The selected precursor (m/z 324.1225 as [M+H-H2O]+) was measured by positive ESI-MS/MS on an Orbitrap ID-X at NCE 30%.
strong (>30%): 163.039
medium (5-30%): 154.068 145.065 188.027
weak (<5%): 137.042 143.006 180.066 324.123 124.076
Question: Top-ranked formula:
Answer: C19H19NO5
Question: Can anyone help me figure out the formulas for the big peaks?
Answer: 180.066 C9H10NO3+; 163.039 C9H7O3+; 145.065 C10H9O+
Question: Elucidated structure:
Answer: COC(=O)c1ccc(C(=O)NCC2(O)CCOc3ccccc32)cc1
